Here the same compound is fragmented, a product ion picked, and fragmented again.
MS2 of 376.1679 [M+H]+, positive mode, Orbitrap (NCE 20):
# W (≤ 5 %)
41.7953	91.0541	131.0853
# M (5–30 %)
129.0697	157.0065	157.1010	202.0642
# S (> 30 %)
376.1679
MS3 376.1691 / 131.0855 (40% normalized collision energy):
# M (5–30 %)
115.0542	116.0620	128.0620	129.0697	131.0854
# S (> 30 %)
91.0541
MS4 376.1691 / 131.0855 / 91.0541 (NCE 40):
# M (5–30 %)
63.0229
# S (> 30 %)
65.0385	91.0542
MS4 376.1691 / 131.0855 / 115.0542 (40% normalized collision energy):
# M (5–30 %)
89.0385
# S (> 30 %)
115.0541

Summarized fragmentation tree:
C19H26N3O3S+, minus C9H15N3O3S gives C10H11+, minus C3H4 gives C7H7+
C19H26N3O3S+, minus C9H15N3O3S gives C10H11+, minus CH4 gives C9H7+
Formula	C19H25N3O3S
Smiles	CN(C)S(=O)(=O)c1ccc(NCC2(c3ccccc3)CCOCC2)nc1
